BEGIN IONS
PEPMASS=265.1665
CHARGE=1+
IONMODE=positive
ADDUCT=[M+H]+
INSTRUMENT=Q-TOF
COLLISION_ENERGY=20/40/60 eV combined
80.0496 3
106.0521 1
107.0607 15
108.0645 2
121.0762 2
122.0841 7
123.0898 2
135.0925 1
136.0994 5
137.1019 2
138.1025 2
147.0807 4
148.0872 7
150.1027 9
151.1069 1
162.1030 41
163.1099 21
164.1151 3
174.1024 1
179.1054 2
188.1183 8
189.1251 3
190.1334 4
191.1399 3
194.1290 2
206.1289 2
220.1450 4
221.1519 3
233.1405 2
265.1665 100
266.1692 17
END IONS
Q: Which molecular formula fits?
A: C13H20N4O2
Q: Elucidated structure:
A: CCc1cc(N2CC(OC)CC2C(N)=O)nc(C)n1
Q: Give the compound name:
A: (2S,4S)-1-(6-ethyl-2-methylpyrimidin-4-yl)-4-methoxypyrrolidine-2-carboxamide
